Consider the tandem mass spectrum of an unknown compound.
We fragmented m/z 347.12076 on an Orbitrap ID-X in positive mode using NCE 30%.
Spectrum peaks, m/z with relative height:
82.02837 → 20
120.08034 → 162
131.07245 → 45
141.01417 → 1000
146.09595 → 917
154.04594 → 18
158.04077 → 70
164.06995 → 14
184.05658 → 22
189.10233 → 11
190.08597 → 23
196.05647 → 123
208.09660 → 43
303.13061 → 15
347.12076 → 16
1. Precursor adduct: [M+H]+
2. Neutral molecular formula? C18H16F2N2O3
3. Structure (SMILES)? c1(F)cccc(F)c1C(=O)NCC1CN(c2ccc(C)cc2)C(=O)O1
